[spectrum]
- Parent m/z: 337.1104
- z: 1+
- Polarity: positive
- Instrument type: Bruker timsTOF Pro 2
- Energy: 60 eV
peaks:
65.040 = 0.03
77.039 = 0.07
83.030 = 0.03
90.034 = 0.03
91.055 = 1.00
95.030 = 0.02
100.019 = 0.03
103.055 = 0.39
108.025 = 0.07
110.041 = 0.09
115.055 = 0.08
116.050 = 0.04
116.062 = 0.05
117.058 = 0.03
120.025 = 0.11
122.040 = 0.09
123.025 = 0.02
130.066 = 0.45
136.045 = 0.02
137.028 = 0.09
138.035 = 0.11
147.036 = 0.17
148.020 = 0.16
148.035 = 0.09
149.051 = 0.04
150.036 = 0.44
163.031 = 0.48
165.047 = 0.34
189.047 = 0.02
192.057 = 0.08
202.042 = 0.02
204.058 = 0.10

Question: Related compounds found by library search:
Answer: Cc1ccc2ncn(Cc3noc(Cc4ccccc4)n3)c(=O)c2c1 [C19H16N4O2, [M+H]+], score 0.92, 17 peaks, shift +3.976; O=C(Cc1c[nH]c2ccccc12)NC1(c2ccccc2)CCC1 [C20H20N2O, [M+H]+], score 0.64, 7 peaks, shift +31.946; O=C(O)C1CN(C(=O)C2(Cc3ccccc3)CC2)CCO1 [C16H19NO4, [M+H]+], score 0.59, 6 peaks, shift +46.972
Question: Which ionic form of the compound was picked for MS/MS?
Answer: [M+H]+
Question: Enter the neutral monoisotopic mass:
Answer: 336.1023
Question: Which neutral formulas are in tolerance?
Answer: C18H13FN4O2 (+2.6 ppm), C9H20Cl2F2N6O (-3.7 ppm), C14H22Cl2N2O3 (+7.1 ppm), C15H23ClFO3P (-7.8 ppm), C9H17ClN8O4 (-8.9 ppm); 84 CHNOPSFCl formulas within 10 ppm
Question: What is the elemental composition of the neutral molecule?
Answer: C18H13FN4O2
Question: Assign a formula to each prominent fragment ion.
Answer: 165.047 C8H6FN2O+; 163.031 C8H4FN2O+; 149.051 C8H6FN2+; 148.020 C8H3FNO+; 147.036 C8H4FN2+; 91.055 C7H7+
Question: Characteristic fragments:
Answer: 91.055 = benzyl/tropylium
Question: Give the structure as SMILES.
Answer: n1(Cc2noc(Cc3ccccc3)n2)cnc2cc(F)ccc2c1=O
